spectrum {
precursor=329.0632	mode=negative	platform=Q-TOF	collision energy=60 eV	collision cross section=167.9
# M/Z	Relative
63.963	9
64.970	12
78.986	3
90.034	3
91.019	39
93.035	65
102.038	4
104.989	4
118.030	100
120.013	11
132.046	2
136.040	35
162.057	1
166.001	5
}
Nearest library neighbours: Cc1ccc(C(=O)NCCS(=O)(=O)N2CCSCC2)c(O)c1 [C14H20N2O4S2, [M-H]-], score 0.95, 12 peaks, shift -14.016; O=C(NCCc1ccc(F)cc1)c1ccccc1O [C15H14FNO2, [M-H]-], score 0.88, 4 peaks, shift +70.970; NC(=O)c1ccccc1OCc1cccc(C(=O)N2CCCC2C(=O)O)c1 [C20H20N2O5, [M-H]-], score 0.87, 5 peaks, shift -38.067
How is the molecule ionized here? [M-H]-
neutral_monoisotopic_mass: 330.0708
Possible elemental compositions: C9H14F3N4O4P (0.0 ppm), C13H18N2O4S2 (-1.0 ppm), C16H11F5O2 (+7.7 ppm); 92 CHNOPSFCl formulas within 10 ppm
Give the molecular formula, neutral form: C13H18N2O4S2
Can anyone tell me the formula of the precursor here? C13H17N2O4S2-
Assign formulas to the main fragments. 118.030 C7H4NO-; 93.035 C6H5O-; 91.019 C6H3O-
Deduced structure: O=C(NCCS(=O)(=O)N1CCSCC1)c1ccccc1O
